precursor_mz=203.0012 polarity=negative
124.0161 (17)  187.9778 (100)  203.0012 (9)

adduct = [M-H]-
neutral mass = 204.0092
formula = C7H8O5S
neutral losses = CH3 (a methyl radical) to 187.9778
smiles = COc1cc(S(=O)(=O)O)ccc1O
name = 4-hydroxy-3-methoxybenzenesulfonic acid
instrument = Orbitrap ID-X
collision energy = NCE 30
